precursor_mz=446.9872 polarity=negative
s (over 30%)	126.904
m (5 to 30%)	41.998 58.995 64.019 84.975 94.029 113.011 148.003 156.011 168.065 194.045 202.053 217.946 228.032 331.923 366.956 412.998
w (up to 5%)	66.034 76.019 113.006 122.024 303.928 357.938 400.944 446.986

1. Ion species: [M-H]-
2. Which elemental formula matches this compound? C15H17IN2O4S
3. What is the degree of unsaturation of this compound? 8
4. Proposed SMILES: CCOC(=O)C(N)CSC1CC(=O)N(c2ccc(I)cc2)C1=O
5. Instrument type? Orbitrap ID-X
6. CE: NCE 15/20/60 merged
